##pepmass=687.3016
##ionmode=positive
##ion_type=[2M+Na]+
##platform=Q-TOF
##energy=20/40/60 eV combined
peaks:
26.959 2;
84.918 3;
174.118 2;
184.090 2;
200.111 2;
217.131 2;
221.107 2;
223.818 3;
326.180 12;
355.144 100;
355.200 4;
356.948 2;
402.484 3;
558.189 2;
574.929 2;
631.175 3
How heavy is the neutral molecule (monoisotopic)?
332.1558
State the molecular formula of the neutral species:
C18H24N2O2S
Which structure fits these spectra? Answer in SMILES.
CC(C)(C)C1CCc2c(sc(NC(=O)C3CCOC3)c2C#N)C1
